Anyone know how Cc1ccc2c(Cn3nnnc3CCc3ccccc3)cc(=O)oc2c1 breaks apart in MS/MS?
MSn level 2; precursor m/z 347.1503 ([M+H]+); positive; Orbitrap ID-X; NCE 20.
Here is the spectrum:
319.1454 8
292.1344 9
161.0596 100 C10H9O2+
117.0697 3 C9H9+
105.0697 3 C8H9+
91.0539 6 C7H7+
